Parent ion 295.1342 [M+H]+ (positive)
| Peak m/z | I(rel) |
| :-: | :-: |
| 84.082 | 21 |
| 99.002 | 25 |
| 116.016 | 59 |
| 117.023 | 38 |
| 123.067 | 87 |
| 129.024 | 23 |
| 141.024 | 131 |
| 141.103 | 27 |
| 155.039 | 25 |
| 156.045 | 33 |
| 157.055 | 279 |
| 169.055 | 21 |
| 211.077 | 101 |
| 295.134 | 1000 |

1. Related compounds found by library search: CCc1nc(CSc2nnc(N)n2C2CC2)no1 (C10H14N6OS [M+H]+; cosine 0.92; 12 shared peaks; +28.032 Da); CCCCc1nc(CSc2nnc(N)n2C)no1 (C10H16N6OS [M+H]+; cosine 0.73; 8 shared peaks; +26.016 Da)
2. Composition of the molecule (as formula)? C12H18N6OS
3. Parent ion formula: C12H19N6OS+
4. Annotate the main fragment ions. 211.077 C7H11N6S+, 157.055 C5H9N4S+, 141.024 C4H5N4S+, 123.067 C5H7N4+, 117.023 C2H5N4S+
5. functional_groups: thioether
6. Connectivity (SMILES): CCCCc1nc(CSc2nnc(N)n2C2CC2)no1
7. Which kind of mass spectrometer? Bruker timsTOF Pro 2
8. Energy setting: 20/40/60 eV combined
9. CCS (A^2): 169.4
